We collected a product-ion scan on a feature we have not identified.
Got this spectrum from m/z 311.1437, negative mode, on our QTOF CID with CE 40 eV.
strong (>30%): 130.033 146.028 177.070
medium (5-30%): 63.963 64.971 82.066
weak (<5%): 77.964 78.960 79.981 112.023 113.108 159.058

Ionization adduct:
[M-H]-
Give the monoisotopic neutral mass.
312.1508
Precursor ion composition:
C15H23N2O3S-
Peak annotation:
177.070 C6H13N2O2S-, 146.028 C5H8NO2S-, 130.033 C5H8NOS-, 82.066 C5H8N-, 63.963 O2S-
Identify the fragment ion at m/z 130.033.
C5H8NOS-
Neutral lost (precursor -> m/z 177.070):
C9H10O
Based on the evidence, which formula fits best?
C15H24N2O3S
Q: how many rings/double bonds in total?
5
Contained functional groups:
methoxy, primary amine, sulfonamide, benzene ring
Write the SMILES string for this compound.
COCc1ccccc1CS(=O)(=O)NC1(CN)CCCC1
